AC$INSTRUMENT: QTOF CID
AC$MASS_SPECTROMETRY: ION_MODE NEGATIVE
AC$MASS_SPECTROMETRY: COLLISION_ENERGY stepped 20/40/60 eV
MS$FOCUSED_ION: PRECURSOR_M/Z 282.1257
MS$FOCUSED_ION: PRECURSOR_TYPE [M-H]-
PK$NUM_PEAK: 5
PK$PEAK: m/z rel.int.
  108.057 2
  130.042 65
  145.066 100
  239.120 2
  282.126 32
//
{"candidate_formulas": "C13H18FN3O3 (-0.9 ppm), C16H17N3O2 (+3.2 ppm), C8H22ClN7S (-5.7 ppm), C11H18ClN7 (+6.2 ppm), C11H15F2N7 (-9.6 ppm); 20 CHNOPSFCl formulas within 10 ppm", "formula": "C16H17N3O2", "smiles": "CCc1ccc2occ(C(=O)NCc3ccnn3C)c2c1"}
